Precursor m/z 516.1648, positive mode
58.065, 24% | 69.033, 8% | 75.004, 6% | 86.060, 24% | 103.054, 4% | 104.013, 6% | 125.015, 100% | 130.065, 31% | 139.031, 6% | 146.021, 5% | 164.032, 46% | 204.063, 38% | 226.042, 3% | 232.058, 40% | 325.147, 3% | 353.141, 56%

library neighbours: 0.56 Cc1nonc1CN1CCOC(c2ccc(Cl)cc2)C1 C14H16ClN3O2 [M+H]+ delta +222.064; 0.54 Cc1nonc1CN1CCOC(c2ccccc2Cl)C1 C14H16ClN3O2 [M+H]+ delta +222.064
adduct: [M+H]+
neutral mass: 515.1587
formula: C27H25ClF3N3O2
diagnostic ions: 125.015 = chlorobenzyl
smiles: CC(NC(=O)C(C)(C)Oc1ccc(C(F)(F)F)cn1)C(Cc1ccc(Cl)cc1)c1cccc(C#N)c1
instrument: Orbitrap ID-X, MSn scans merged into one pseudo-MS2
collision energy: merged NCE 15/20/40/60
